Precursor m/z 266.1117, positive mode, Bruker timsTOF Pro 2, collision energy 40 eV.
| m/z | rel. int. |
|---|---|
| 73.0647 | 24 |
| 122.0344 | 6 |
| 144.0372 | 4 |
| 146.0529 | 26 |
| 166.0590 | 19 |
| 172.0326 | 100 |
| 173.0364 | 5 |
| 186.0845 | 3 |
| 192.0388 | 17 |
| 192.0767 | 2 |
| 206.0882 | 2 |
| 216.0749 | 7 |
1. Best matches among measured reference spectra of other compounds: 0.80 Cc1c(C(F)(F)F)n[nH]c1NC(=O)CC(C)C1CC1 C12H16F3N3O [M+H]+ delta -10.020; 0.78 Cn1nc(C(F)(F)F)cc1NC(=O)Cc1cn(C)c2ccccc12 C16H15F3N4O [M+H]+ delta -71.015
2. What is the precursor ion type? [M+H]+
3. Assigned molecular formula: C10H14F3N3O2
4. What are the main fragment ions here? 216.0749 C9H9F3N3+; 192.0388 C6H5F3N3O+; 166.0590 C5H7F3N3+; 146.0529 C5H6F2N3+; 144.0372 C5H4F2N3+; 122.0344 C5H4N3O+; 73.0647 C4H9O+
5. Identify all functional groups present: amide, methoxy, pyrazole, trifluoromethyl
6. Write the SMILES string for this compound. CCC(OC)C(=O)Nc1[nH]nc(C(F)(F)F)c1C
7. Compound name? 2-methoxy-N-[4-methyl-3-(trifluoromethyl)-1H-pyrazol-5-yl]butanamide
